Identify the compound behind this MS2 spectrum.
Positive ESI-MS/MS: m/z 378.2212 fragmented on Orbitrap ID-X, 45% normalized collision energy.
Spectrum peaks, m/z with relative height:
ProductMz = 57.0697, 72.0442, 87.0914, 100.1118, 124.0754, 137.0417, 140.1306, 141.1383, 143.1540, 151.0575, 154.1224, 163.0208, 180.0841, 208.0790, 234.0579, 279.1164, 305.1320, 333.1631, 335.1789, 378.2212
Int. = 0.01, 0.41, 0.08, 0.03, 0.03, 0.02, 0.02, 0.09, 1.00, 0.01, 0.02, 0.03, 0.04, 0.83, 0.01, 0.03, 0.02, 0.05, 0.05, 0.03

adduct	[M+H]+
formula	C20H31N3O2S
name	N,N-DIMETHYL-5-[4-(2-METHYLPROPYL)PIPERAZINE-1-CARBONYL]-4,5,6,7-TETRAHYDRO-1-BENZOTHIOPHENE-2-CARBOXAMIDE
smiles	CC(C)CN1CCN(C(=O)C2CCc3sc(C(=O)N(C)C)cc3C2)CC1
